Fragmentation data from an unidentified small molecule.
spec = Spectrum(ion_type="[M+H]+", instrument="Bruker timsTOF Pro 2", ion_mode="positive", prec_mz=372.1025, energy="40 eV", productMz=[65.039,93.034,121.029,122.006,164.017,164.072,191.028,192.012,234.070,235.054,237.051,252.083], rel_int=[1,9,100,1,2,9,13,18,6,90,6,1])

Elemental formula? C18H17N3O4S. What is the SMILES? Cc1oc(-c2cccs2)nc1C(=O)NCCNC(=O)c1ccc(O)cc1.
